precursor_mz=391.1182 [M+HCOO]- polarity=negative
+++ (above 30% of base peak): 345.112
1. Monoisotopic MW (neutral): 346.1197
2. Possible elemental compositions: C14H28ClFO2S2 (-1.0 ppm), C17H19ClN4O2 (+1.0 ppm), C16H19N4O3P (+1.5 ppm), C17H18F4O3 (+2.3 ppm), C12H27O7PS (-4.4 ppm); 44 CHNOPSFCl formulas within 5 ppm
3. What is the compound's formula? C17H19ClN4O2
4. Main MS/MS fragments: 345.112 C17H18ClN4O2-
5. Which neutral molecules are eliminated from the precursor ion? CH2O2 (formic acid from the adduct) to 345.112
6. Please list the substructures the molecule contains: amide; benzene ring; pyrimidine; aryl chloride
7. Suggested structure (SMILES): Cc1nccc(NC2COCCC2NC(=O)c2ccc(Cl)cc2)n1
8. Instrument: Orbitrap ID-X
9. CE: 15% (normalized)
